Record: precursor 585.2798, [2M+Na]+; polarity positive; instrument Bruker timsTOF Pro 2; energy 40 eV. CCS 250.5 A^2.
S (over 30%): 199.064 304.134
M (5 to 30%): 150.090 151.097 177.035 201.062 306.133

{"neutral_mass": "281.1449", "formula": "C15H23NO2S", "fragments": "304.134 C15H23NNaO2S+, 199.064 C7H14NNaO2S+, 177.035 C8H10NaOS+, 150.090 C7H13NNaO+", "smiles": "Cc1cccc(CS(=O)C(C)C(=O)NC(C)(C)C)c1"}
